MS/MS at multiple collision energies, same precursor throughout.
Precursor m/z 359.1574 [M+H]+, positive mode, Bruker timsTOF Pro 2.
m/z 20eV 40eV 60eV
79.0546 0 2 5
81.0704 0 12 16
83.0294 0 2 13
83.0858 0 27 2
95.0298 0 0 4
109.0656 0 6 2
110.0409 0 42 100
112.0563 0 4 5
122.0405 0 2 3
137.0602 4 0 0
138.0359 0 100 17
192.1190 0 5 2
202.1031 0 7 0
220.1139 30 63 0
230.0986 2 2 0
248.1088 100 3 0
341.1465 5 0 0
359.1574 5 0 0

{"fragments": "248.1088 C14H15FNO2+; 83.0858 C6H11+; 81.0704 C6H9+", "formula": "C20H20F2N2O2", "name": "N1,N4-bis(4-fluorophenyl)cyclohexane-1,4-dicarboxamide", "smiles": "O=C(Nc1ccc(F)cc1)C1CCC(C(=O)Nc2ccc(F)cc2)CC1"}
